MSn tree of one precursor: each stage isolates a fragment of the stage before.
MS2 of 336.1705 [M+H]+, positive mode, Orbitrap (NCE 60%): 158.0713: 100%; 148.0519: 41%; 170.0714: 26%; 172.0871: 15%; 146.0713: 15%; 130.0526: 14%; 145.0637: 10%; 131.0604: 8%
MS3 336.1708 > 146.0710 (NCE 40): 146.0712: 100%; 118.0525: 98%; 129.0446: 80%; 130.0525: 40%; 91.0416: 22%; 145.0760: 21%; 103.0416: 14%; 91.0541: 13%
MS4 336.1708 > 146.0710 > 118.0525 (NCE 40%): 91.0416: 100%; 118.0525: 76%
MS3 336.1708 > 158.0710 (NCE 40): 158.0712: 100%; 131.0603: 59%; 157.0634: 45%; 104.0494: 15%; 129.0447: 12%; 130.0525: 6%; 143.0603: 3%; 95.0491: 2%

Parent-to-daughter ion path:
C20H22N3O2+ -(C12H14O2)-> C8H8N3+ -(CH2N)-> C7H6N2+
C20H22N3O2+ -(C11H14O2)-> C9H8N3+
1. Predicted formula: C20H21N3O2
2. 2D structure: COc1cccc(C2CCN(c3ncnc4ccccc34)C2)c1OC
